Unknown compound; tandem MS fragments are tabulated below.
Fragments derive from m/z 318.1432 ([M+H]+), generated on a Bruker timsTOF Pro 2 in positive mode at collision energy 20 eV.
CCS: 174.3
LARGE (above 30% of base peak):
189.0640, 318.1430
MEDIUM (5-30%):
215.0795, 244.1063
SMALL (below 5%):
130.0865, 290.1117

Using [M+H]+, the arithmetic 318.1432 - 1.0073 gives 317.1359 Da for M.
Taking C14H18F3N3O2 from the 38 candidates at 10 ppm (+2.6 ppm error, RDBE 6).
Product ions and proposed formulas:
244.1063 C11H13F3N3+, loss of C3H6O2 (methyl acetate or propionic acid)
215.0795 C10H10F3N2+, loss of C4H9NO2
189.0640 C8H8F3N2+, loss of C6H11NO2
130.0865 C6H12NO2+, loss of C8H7F3N2
Parts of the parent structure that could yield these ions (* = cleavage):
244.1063 *CN1CCN(c2ccc(C(F)(F)F)cn2)CC1
215.0795 *CCN(CC*)c1ccc(C(F)(F)F)cn1
So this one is ethyl 2-{4-[5-(trifluoromethyl)pyridin-2-yl]piperazin-1-yl}acetate, C14H18F3N3O2, with SMILES CCOC(=O)CN1CCN(c2ccc(C(F)(F)F)cn2)CC1.
